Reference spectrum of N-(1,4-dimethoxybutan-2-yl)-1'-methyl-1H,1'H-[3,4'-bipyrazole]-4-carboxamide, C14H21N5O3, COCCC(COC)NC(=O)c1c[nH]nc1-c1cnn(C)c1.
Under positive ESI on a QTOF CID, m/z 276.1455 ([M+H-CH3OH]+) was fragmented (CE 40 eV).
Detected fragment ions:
119.0610 4
120.0562 9 C6H6N3+
134.0362 10
148.0508 23 C7H6N3O+
174.0768 17 C8H8N5+
175.0619 100 C8H7N4O+
188.0936 6 C9H10N5+
